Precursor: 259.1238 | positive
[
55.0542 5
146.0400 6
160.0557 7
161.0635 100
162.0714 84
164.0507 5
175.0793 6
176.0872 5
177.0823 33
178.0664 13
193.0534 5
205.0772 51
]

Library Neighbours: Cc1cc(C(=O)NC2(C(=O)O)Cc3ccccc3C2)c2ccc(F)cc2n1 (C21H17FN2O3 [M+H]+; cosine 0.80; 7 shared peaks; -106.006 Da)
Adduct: [M+H]+
Candidate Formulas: C15H15FN2O (-1.2 ppm), C7H19FN4O3S (+1.3 ppm), C10H15F5N2 (+3.8 ppm), C8H12F2N8 (+4.7 ppm); 7 CHNOPSFCl formulas within 5 ppm
Formula: C15H15FN2O
Fragments: 205.0772 C11H10FN2O+; 177.0823 C10H10FN2+; 162.0714 C10H9FN+; 161.0635 C10H8FN+; 160.0557 C10H7FN+
Smiles: Cc1cc(C(=O)NCC2CC2)c2ccc(F)cc2n1
Instrument: Orbitrap ID-X
Collision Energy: NCE 60%
